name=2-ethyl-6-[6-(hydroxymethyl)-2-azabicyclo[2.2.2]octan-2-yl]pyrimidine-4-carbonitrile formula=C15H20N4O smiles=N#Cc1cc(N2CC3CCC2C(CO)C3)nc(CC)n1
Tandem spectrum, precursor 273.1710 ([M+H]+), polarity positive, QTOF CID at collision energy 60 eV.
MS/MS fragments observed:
77.0391,732 C6H5+
79.0295,320
79.0550,713 C6H7+
91.0547,992 C7H7+
94.0403,223
105.0455,192 C6H5N2+
105.0706,272 C8H9+
106.0403,376 C5H4N3+
132.0560,573 C7H6N3+
133.0637,316
149.0831,1000 C7H9N4+
161.0828,386 C8H9N4+
Ion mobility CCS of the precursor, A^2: 169.6
